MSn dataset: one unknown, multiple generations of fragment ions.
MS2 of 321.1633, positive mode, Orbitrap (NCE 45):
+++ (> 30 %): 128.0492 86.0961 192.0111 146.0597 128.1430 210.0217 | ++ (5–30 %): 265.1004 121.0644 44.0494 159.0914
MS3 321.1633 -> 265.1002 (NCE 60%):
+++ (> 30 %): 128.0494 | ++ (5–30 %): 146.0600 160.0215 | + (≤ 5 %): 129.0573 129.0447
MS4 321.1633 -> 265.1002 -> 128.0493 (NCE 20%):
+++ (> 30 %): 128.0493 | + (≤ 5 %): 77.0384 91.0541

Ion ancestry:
C17H25N2O2S+ -(C4H8)-> C13H17N2O2S+ -(C4H11NO2S)-> C9H6N+
Adduct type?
[M+H]+
Formula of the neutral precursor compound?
C17H24N2O2S
Name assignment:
N,N-dibutyl-8-quinolinesulfonamide
Structural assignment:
CCCCN(CCCC)S(=O)(=O)c1cccc2cccnc12
